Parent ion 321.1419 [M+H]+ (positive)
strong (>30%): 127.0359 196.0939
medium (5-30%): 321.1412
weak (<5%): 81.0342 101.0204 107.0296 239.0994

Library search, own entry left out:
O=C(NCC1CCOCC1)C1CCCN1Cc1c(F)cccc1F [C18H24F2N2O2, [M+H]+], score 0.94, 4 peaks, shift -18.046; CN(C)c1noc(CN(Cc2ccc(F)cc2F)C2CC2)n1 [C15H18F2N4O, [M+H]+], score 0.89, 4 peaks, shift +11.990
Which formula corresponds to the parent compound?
C17H18F2N2O2
Main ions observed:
196.0939 C11H12F2N+; 127.0359 C7H5F2+
SMILES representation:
O=C(NCc1ccco1)C1CCCN1Cc1cccc(F)c1F
Instrument:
Bruker timsTOF Pro 2
Which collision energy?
20/40/60 eV combined
CCS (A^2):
169.9
